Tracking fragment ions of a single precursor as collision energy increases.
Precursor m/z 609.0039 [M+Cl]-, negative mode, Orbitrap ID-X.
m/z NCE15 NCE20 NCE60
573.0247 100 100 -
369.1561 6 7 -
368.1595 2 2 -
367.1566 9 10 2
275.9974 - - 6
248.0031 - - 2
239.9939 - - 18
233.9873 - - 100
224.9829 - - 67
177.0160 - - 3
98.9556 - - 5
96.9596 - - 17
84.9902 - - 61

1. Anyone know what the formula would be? C24H19Cl2F3N2O5S
2. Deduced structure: O=S(=O)(NC1COCC(n2c3ccc(Cl)cc3c3cc(Cl)ccc32)C1O)c1ccc(OC(F)(F)F)cc1
3. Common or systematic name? Anticancer agent 7
